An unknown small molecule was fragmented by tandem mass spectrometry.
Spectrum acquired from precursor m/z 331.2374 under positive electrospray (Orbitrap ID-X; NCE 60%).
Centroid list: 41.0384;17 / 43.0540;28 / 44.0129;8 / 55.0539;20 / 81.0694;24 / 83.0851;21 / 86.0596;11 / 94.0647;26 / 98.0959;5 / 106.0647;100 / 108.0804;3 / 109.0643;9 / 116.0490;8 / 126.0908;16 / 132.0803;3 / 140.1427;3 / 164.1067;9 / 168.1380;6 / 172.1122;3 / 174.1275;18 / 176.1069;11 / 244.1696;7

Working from [M+H]+: M = 331.2374 - 1.0073 = 330.2301 Da.
Neutral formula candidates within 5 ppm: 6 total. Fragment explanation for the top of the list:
C15H31ClN6 +0.8 ppm, 49%
C20H30N2O2 -1.8 ppm, 100%
C13H27FN8O +2.8 ppm, 89%
C13H30N8S -3.9 ppm, 71%
The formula C20H30N2O2 best accounts for the observed fragments, at -1.8 ppm and RDBE 7.
Proposed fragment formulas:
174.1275 C12H16N+, loss of C8H15NO2
126.0908 C7H12NO+, loss of C13H19NO
106.0647 C7H8N+, loss of C13H23NO2
94.0647 C6H8N+, loss of C14H23NO2
83.0851 C6H11+, loss of C14H20N2O2
81.0694 C6H9+, loss of C14H22N2O2
55.0539 C4H7+, loss of C16H24N2O2
43.0540 C3H7+, loss of C17H24N2O2
41.0384 C3H5+, loss of C17H26N2O2
Give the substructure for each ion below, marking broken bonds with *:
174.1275 *Nc1ccc(C2(*)CCCCC2)cc1
126.0908 *NC(=O)C1(*)CCCCC1
94.0647 *Nc1ccc(*)cc1
83.0851 *C1(*)CCCCC1
All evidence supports C20H30N2O2 with the connectivity CC(C)NC(=O)C1(c2ccc(NC(=O)C(C)C)cc2)CCCCC1.
